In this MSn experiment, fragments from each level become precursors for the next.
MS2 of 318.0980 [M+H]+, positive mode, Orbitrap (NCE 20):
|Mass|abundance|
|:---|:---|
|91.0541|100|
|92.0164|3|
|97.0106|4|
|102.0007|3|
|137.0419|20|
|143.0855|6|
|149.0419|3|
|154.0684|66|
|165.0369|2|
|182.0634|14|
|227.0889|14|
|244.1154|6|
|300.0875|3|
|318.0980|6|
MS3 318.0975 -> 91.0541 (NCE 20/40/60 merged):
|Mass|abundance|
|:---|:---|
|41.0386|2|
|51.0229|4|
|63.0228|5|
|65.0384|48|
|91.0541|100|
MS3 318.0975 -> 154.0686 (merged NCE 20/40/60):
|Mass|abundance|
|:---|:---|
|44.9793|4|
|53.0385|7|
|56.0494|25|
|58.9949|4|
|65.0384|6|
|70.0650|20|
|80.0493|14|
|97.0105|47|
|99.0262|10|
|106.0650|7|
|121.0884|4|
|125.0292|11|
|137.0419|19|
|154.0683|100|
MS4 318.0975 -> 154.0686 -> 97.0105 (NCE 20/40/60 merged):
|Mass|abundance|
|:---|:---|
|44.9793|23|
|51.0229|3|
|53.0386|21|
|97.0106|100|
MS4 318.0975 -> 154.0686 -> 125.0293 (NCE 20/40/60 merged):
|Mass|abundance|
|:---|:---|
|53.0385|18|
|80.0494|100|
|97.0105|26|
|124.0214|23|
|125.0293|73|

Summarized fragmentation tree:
C17H20NOS2+ -(C10H13NOS2)-> C7H7+
C17H20NOS2+ -(C9H8OS)-> C8H12NS+ -(C3H7N)-> C5H5S+
C17H20NOS2+ -(C9H8OS)-> C8H12NS+ -(C2H5)-> C6H7NS+
- Give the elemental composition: C17H19NOS2
- Annotated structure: O=C(CSCc1ccccc1)NCC1(c2ccsc2)CC1
- Compound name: 2-(benzylsulfanyl)-N-{[1-(thiophen-3-yl)cyclopropyl]methyl}acetamide
